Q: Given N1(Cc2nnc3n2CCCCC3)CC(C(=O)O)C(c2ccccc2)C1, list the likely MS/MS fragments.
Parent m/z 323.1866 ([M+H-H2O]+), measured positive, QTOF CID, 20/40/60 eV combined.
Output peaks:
#1 MZ 128.062; h 6; ann C10H8+
#2 MZ 129.070; h 25; ann C10H9+
#3 MZ 130.065; h 2; ann C9H8N+
#4 MZ 132.079; h 7; ann C9H10N+
#5 MZ 138.103; h 10; ann C7H12N3+
#6 MZ 156.083; h 3
#7 MZ 157.065; h 18; ann C11H9O+
#8 MZ 158.097; h 14; ann C11H12N+
#9 MZ 186.092; h 100; ann C12H12NO+
#10 MZ 323.186; h 84; ann C19H23N4O+
